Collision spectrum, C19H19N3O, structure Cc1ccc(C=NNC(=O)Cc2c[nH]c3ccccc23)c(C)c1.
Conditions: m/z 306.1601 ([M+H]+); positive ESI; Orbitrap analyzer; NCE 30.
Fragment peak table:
high: 130.0652 [C9H8N+] 132.0808 [C9H10N+] 149.1074 [C9H13N2+] | mid: 134.0965 [C9H12N+] 145.0761 [C9H9N2+] 158.0601 [C10H8NO+] 173.0712 [C10H9N2O+] 175.0868 [C10H11N2O+]
